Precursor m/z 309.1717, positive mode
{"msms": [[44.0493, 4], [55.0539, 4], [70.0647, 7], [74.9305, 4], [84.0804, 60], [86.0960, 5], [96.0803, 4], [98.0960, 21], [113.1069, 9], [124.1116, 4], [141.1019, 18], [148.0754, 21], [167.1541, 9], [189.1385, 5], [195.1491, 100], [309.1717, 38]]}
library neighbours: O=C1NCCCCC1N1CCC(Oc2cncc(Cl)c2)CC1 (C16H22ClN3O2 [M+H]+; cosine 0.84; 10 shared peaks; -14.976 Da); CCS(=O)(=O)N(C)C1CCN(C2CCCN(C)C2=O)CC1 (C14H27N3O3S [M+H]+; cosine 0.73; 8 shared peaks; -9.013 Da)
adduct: [M+H]+
neutral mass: 308.1649
formula: C15H21FN4O2
fragments: 195.1491 C11H19N2O+; 148.0754 C9H10NO+; 84.0804 C5H10N+
diagnostic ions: 84.0804 = tetrahydropyridinium (piperidine type)
rdbe: 7
groups: lactam, tertiary amine, piperidine, pyrimidine, aryl fluoride
smiles: C1CN(C2CCCCNC2=O)CCC1Oc1ncc(F)cn1
instrument: Orbitrap ID-X
collision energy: merged NCE 20/30/60
